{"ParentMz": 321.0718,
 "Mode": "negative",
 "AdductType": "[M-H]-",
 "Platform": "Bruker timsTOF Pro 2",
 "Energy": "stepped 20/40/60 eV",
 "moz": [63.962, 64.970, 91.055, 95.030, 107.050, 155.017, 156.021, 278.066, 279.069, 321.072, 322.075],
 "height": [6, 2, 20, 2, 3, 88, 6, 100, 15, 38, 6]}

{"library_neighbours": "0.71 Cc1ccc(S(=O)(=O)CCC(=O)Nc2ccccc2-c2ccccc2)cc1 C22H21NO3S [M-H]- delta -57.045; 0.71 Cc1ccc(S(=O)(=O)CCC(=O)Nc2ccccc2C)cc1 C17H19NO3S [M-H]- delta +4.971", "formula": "C15H15FN2O3S", "fragments": "278.066 C14H13FNO2S-; 155.017 C7H7O2S-; 91.055 C7H7-", "neutral_losses": "CHNO (isocyanic acid) to 278.066", "smiles": "c1(F)ccc(C(NS(=O)(=O)c2ccccc2C)C(N)=O)cc1"}
